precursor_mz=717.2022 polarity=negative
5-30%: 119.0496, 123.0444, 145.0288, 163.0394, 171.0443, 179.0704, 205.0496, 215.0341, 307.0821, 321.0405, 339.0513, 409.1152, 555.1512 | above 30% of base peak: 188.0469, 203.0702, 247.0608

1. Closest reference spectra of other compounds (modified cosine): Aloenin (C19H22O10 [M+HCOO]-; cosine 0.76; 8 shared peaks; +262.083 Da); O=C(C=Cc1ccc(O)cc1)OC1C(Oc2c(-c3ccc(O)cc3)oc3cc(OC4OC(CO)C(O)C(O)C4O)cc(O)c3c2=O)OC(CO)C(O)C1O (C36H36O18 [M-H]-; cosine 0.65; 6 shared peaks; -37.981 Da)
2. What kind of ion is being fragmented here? [M-H]-
3. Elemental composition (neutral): C34H38O17
4. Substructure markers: 163.0394 = coumarate
5. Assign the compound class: Organic oxygen compounds / Organooxygen compounds
6. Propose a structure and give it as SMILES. COc1cc(-c2c(C)cc(OC3OC(CO)C(O)C(O)C3O)cc2OC2OC(CO)C(O)C(O)C2OC(=O)C=Cc2ccc(O)cc2)oc(=O)c1
7. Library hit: Aloenin B
8. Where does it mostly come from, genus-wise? Aloe
9. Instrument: Orbitrap ID-X
10. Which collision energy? stepped or merged NCE 20/30/60
